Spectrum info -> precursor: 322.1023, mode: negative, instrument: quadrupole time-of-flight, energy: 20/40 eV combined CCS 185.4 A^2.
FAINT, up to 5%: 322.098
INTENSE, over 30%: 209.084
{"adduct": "[M-H]-", "neutral_mass": "323.1092", "candidate_formulas": "C18H17N3OS (+1.1 ppm), C10H13N9O4 (+1.6 ppm), C17H22ClNOS (-4.6 ppm), C14H17N3O6 (-6.7 ppm), C10H15F6N3O2 (+8.5 ppm); 54 CHNOPSFCl formulas within 10 ppm", "formula": "C18H17N3OS", "fragments": "209.084 C14H11NO-", "groups": "amide; thioether; benzene ring; imidazole", "smiles": "Cn1ccnc1SCc1ccc(C(=O)Nc2ccccc2)cc1"}
